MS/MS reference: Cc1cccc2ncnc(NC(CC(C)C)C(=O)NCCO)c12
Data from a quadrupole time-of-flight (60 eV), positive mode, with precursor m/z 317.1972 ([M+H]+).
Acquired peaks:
DOMINANT [30-100%]: [172.088, 170.072, 157.064, 184.087]
INTERMEDIATE [5-30%]: [143.061, 145.076, 198.103, 144.068, 155.061, 160.087, 186.103, 128.050, 159.087, 169.077]
